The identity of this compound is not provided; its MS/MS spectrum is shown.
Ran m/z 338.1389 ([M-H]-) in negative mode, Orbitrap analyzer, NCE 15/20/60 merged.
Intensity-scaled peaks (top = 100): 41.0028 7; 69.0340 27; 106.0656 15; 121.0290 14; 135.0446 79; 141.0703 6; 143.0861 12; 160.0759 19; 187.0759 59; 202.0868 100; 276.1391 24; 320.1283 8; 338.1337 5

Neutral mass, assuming [M-H]-: 338.1389 + 1.0073 = 339.1462 Da.
Considering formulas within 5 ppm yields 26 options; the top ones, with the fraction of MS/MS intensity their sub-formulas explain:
C15H22ClN5O2 -0.1 ppm, 93%
C10H19F2N7O4 -1.4 ppm, 100%
C20H21NO4 -2.6 ppm, 100%
C18H20F3NO2 +4.6 ppm, 98%
Rather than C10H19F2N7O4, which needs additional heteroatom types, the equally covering C20H21NO4 is selected (-2.6 ppm, RDBE 11).
Fragment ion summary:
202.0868 C12H12NO2-, loss of C8H8O2
187.0759 C12H11O2-, loss of C8H9NO2
160.0759 C10H10NO-, loss of C10H10O3
135.0446 C8H7O2-, loss of C12H13NO2
69.0340 C4H5O-, loss of C16H15NO3
Interpreted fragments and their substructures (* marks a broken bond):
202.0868 *C(=O)CCCC(=O)Nc1ccc(C)cc1
160.0759 *CCC(=O)Nc1ccc(C)cc1
135.0446 *OCC(=O)c1ccccc1
Which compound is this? 2-Oxo-2-phenylethyl 5-oxo-5-(4-toluidino)pentanoate, C20H21NO4, SMILES c1ccc(C(=O)COC(=O)CCCC(=O)Nc2ccc(C)cc2)cc1.
